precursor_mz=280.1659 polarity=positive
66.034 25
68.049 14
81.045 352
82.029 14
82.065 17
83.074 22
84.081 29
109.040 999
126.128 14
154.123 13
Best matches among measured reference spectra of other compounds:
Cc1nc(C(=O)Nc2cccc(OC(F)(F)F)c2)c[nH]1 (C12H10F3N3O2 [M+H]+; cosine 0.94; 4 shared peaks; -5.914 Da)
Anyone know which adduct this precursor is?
[M+H]+
Formula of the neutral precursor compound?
C14H21N3O3
Fragmentation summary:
109.040 C5H5N2O+, 81.045 C4H5N2+
Propose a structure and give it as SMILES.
Cc1nc(C(=O)N2CCCC(C(C)(C)C(=O)O)C2)c[nH]1
Instrument:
Bruker timsTOF Pro 2
CE:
60 eV
Collision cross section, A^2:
164.7
